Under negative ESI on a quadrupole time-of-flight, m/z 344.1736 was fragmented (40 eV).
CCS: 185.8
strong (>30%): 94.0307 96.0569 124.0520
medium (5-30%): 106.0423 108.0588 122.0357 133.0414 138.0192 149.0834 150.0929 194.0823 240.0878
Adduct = [M-H]-
Formula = C17H23N5O3
Fragments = 240.0878 C12H10N5O-, 150.0929 C9H12NO-, 149.0834 C7H9N4-, 133.0414 C7H5N2O-, 124.0520 C5H6N3O-, 106.0423 C5H4N3-, 96.0569 C4H6N3-, 94.0307 C5H4NO-
Name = 2-(3-methyl-1H-1,2,4-triazol-5-yl)-4-[2-(2-methylpropoxy)pyridine-3-carbonyl]morpholine
Smiles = Cc1n[nH]c(C2CN(C(=O)c3cccnc3OCC(C)C)CCO2)n1
